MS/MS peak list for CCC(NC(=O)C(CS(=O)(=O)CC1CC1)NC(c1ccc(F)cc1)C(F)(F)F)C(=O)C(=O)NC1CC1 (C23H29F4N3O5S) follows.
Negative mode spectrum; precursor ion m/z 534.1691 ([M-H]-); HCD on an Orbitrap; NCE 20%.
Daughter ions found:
idx  m/z  Abund
1  119.0171  100
2  195.0771  15
3  298.0707  13
4  326.1297  43
5  354.1243  16
6  394.1368  10
7  396.1323  13
8  414.1430  13
